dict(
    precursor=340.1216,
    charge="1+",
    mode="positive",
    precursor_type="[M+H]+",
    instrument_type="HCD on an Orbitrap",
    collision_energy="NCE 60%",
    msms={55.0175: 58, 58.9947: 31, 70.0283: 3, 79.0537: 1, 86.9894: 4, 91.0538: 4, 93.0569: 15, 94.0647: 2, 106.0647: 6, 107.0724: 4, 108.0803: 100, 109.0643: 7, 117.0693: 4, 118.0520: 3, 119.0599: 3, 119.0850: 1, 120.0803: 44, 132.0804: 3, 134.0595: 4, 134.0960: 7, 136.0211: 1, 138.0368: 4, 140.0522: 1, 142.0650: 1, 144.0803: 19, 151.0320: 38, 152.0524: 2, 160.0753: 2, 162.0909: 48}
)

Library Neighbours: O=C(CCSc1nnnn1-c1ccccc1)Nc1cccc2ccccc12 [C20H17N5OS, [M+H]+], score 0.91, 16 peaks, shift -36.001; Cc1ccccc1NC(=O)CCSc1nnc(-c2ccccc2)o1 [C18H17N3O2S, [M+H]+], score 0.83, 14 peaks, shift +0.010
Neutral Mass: 339.1154
Formula: C17H17N5OS
Precursor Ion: C17H18N5OS+
Smiles: Cc1cccc(NC(=O)CCSc2nnnn2-c2ccccc2)c1
